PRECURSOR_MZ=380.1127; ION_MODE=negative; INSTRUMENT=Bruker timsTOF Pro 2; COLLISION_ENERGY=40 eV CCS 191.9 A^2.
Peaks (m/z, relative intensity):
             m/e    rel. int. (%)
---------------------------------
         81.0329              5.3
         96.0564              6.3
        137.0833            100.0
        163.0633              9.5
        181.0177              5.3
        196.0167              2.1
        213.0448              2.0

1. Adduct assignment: [M+HCOO]-
2. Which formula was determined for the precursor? C16H19ClN5O4-
3. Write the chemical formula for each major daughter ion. 181.0177 C8H6ClN2O-, 163.0633 C7H7N4O-, 137.0833 C6H9N4-, 96.0564 C4H6N3-, 81.0329 C5H5O-
4. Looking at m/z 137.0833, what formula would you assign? C6H9N4-
5. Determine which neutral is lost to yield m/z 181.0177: C8H13N3O3
6. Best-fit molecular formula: C15H18ClN5O2
7. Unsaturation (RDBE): 9
8. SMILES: c1(Cl)ccc(CNC(=O)NC2CCc3ncnn3C2)c(OC)c1
9. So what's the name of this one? 1-[(4-chloro-2-methoxyphenyl)methyl]-3-{5H,6H,7H,8H-[1,2,4]triazolo[1,5-a]pyridin-6-yl}urea
